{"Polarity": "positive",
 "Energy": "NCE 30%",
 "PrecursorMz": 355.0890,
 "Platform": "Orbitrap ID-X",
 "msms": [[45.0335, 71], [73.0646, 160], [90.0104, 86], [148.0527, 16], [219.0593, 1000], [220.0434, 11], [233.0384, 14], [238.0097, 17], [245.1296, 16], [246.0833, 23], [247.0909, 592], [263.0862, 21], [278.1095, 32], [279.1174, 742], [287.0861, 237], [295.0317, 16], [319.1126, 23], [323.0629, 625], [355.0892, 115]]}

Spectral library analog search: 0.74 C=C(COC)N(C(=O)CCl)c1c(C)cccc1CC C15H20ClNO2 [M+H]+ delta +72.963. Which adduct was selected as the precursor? [M+H]+. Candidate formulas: C17H14F4N2S (+1.0 ppm), C13H13F2N6O2P (+3.3 ppm), C16H19ClN2O3S (+3.5 ppm); 61 CHNOPSFCl formulas within 5 ppm. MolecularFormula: C16H19ClN2O3S. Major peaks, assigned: 323.0629 C15H16ClN2O2S+, 279.1174 C14H19N2O2S+, 247.0909 C13H15N2OS+, 219.0593 C11H11N2OS+, 73.0646 C4H9O+. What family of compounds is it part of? Phenol ethers / Anisoles. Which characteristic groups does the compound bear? amide; methoxy; benzene ring; thiazole. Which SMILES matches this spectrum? O(C)c1ccc(-c2csc(N(CCCOC)C(=O)CCl)n2)cc1.
